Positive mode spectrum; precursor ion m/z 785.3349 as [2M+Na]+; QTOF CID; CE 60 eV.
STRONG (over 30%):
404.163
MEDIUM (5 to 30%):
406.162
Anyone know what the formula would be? C18H27N3O4S.
